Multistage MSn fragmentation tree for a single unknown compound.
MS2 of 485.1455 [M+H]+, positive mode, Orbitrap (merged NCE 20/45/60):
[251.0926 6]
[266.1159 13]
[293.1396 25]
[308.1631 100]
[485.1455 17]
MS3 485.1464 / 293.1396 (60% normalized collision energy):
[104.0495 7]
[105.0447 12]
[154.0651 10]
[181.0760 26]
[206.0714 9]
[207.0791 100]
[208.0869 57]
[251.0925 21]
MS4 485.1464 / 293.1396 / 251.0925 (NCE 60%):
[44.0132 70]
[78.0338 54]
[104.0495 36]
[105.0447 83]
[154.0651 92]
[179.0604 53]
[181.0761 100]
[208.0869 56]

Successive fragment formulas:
C24H23F2N4O3S+, minus C7H6F2O2S gives C17H17N4O+, minus C3H6 gives C14H11N4O+
1. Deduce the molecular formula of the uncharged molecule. C24H22F2N4O3S
2. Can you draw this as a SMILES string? CC(C)NC(=O)c1ccc(-c2nc3cc(NS(=O)(=O)c4cc(F)cc(F)c4)ccc3n2C)cc1
3. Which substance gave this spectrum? 4-[5-(3,5-DIFLUOROBENZENESULFONAMIDO)-1-METHYL-1H-1,3-BENZODIAZOL-2-YL]-N-(PROPAN-2-YL)BENZAMIDE
